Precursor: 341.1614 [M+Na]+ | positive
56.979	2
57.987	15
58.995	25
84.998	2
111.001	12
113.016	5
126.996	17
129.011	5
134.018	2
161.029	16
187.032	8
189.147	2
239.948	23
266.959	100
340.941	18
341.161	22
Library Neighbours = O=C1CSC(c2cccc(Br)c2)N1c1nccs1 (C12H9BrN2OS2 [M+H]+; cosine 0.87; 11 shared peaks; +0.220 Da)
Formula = C13H26N4O3S
Fragments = 129.011 C4H5N2OS+, 126.996 C4H3N2OS+
Smiles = CC1CCN(C(=O)N2CCN(S(=O)(=O)N(C)C)CC2)CC1
Instrument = Orbitrap ID-X, MSn scans merged into one pseudo-MS2
Collision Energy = stepped or merged NCE 20/30/40/60
